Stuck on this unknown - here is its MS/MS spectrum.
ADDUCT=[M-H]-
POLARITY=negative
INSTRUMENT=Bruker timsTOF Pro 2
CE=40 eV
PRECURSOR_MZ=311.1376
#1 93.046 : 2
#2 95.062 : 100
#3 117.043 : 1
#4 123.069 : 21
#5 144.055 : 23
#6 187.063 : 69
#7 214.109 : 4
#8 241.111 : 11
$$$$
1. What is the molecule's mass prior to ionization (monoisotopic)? 312.1447
2. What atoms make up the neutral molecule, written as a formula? C14H16N8O
3. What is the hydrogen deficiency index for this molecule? 11
4. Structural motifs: amide; pyridine; pyrazole
5. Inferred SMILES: CCCC(NC(=O)c1cccc(-n2cccn2)n1)c1nnn[nH]1
